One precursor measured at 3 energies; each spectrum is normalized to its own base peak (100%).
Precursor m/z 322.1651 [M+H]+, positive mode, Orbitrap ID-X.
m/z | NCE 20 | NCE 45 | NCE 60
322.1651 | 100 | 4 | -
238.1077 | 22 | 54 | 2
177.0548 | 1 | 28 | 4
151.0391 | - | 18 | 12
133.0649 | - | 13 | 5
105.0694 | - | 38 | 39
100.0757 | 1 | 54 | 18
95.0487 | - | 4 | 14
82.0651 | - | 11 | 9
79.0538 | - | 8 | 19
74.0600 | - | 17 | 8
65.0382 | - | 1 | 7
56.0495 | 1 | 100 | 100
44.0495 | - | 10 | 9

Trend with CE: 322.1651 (C17H24NO5+) dominant early, 56.0495 (C3H6N+) dominant late.
Question: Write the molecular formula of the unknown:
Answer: C17H23NO5
Question: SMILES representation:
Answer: O=C(O)c1ccc(OCC(O)CN2CCOCC23CCC3)cc1
